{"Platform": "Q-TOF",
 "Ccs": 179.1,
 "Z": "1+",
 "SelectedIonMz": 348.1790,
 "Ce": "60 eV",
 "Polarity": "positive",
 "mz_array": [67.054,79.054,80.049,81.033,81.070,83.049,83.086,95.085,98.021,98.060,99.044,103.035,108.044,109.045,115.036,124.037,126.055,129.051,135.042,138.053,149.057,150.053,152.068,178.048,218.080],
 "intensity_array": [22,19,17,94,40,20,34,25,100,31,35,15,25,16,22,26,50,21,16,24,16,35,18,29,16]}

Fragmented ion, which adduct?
[M+H]+
Formula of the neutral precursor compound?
C17H24F3NO3
Propose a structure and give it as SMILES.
O=C(CC1(C(=O)O)CC1)N1CC(C2CCCCC2)CC1C(F)(F)F
